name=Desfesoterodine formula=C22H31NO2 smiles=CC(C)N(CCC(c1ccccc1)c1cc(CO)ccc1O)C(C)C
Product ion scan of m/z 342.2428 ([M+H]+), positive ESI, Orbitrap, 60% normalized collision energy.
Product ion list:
72.0806 153
91.0541 555
105.0698 288
107.0490 181
117.0698 152
133.0648 338
137.0597 200
145.0649 179
163.0755 148
167.0858 380
195.0808 999
223.1124 440
